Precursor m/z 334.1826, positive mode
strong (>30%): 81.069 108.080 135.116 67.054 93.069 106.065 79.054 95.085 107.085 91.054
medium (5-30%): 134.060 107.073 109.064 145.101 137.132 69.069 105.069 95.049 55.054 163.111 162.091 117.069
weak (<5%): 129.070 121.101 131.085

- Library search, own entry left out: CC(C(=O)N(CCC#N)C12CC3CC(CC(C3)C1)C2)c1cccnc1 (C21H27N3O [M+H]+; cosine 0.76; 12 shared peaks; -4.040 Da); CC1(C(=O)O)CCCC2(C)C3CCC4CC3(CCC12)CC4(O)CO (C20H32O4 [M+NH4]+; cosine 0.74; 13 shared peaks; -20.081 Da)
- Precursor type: [M+H]+
- Formulas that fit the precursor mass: C12H24FN7OS (+1.8 ppm), C19H27NO2S (-2.8 ppm), C11H26ClF2N5O2 (+3.0 ppm); 15 CHNOPSFCl formulas within 5 ppm
- So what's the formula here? C19H27NO2S
- Assign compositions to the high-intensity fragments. 135.116 C10H15+; 108.080 C7H10N+; 81.069 C6H9+
- What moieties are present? amide, benzene ring
- Proposed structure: C[S+]([O-])Cc1cccc(NC(=O)C2CCC3CCCCC3C2)c1
- Instrument: Orbitrap ID-X
- Which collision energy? 60% (normalized)
